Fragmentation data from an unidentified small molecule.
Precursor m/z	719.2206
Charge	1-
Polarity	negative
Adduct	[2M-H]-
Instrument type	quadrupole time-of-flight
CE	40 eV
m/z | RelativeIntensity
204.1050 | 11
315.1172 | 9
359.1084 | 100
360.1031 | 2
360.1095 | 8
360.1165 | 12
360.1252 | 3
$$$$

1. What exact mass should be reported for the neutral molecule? 360.1144
2. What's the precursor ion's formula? C36H39N4O8S2-
3. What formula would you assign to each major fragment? 315.1172 C17H19N2O2S-
4. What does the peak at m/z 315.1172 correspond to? C17H19N2O2S-
5. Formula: C18H20N2O4S
6. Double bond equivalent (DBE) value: 10
7. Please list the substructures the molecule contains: carboxylic acid; amide; benzene ring; piperidine; thiazole
8. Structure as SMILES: Cc1nc(COc2cccc(C(=O)N3CCCC(C(=O)O)C3)c2)cs1
